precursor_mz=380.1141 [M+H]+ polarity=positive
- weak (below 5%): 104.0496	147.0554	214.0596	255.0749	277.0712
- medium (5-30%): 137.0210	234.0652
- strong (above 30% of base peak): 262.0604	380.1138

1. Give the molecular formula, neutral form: C17H13F4N5O
2. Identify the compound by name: 2-fluoro-5-[3-(3-phenyl-1,2,4-oxadiazol-5-yl)-3-(trifluoromethyl)pyrrolidin-1-yl]pyrazine
3. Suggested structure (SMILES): Fc1cnc(N2CCC(c3nc(-c4ccccc4)no3)(C(F)(F)F)C2)cn1
4. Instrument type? Bruker timsTOF Pro 2
5. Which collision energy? 20 eV
6. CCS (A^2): 180.1
